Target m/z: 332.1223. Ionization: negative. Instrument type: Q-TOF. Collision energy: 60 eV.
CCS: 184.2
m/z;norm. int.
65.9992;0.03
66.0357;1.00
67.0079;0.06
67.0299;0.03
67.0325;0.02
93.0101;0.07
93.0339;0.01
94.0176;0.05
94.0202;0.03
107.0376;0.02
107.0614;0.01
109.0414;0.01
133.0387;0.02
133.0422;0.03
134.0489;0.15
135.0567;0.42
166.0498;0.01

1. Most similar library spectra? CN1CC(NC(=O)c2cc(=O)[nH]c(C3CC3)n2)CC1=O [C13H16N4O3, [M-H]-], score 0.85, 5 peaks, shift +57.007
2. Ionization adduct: [M-H]-
3. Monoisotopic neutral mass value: 333.1289
4. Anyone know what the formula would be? C17H17F2N3O2
5. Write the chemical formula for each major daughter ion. 135.0567 C7H7N2O-, 134.0489 C7H6N2O-, 94.0176 C4H2N2O-, 67.0299 C3H3N2-
6. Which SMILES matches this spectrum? c1(C(C)(C)NC(=O)c2cc(=O)[nH]c(C3CC3)n2)ccc(F)c(F)c1
